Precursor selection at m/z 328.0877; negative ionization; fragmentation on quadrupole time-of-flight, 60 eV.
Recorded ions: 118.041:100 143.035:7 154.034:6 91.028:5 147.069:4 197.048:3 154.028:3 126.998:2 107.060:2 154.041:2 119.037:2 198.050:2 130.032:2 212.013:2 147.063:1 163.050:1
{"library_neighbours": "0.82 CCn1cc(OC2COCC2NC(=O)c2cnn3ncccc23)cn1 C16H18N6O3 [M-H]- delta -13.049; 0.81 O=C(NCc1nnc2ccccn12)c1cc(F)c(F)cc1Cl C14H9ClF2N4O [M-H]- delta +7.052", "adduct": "[M-H]-", "formula": "C15H15N5O2S", "fragments": "154.034 C7H8NOS-, 118.041 C6H4N3-", "rdbe": "11", "smiles": "O=C(NCc1nc2ncccc2[nH]1)c1csc(C2CCCO2)n1"}
